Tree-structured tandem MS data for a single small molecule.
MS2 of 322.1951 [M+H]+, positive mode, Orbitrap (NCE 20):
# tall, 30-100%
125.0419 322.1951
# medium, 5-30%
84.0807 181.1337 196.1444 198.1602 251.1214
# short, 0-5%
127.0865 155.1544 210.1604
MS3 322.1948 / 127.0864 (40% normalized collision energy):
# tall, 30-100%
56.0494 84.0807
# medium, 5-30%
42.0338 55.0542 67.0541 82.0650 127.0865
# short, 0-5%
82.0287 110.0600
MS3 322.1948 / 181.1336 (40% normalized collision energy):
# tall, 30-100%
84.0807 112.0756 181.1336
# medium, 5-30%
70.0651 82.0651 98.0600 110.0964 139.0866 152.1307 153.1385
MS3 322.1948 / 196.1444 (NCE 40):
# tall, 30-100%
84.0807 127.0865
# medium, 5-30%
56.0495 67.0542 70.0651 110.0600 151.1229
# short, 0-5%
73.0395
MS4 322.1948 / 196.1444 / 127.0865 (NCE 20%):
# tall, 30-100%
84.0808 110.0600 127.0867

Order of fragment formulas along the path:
C17H28N3OS+, minus C11H17NS gives C6H11N2O+
C17H28N3OS+, minus C7H11NS gives C10H17N2O+
C17H28N3OS+, minus C7H10S gives C10H18N3O+, minus C4H7N gives C6H11N2O+
FORMULA	C17H27N3OS
SMILES	C1CCCN1C1CCCN(C(=O)NCc2ccc(CC)s2)C1
